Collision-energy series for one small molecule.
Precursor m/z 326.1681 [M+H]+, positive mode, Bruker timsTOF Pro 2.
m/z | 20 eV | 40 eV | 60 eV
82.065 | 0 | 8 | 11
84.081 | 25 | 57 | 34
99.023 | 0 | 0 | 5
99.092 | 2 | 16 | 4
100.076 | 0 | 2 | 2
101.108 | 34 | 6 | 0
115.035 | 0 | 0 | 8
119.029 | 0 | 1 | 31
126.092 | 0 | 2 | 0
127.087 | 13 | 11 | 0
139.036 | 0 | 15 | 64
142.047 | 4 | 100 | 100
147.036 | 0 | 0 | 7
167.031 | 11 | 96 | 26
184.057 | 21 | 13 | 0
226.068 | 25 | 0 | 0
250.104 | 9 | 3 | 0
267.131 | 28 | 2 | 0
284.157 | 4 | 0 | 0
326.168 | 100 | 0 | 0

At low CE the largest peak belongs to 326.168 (C16H22F2N3O2+); by high CE, 142.047 (C7H6F2N+) is largest.
1. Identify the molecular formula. C16H21F2N3O2
2. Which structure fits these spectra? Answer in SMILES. CC(=O)NC(CC(=O)N1CCCC(N)C1)c1ccc(F)cc1F
